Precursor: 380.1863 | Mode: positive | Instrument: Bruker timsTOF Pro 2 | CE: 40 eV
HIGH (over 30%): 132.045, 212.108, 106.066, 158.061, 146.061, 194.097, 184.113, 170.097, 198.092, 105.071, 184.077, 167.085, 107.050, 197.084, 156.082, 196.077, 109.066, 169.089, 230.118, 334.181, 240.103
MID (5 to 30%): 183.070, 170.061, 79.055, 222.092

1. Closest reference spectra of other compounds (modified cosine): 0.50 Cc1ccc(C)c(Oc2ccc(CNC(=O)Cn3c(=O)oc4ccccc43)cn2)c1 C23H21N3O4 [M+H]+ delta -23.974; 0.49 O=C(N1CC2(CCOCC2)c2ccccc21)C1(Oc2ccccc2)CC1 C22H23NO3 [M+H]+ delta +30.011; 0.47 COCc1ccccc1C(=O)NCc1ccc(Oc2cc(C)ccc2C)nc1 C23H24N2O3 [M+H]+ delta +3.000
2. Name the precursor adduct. [M+H]+
3. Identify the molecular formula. C23H25NO4
4. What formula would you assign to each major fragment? 212.108 C14H14NO+, 132.045 C8H6NO+, 106.066 C7H8N+
5. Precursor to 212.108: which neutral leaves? C9H12O3
6. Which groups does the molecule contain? carboxylic acid, amide, benzene ring
7. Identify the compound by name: 5-({3-[(2-phenylethoxy)methyl]phenyl}carbamoyl)spiro[2.3]hexane-1-carboxylic acid
8. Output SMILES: O=C(Nc1cccc(COCCc2ccccc2)c1)C1CC2(C1)CC2C(=O)O
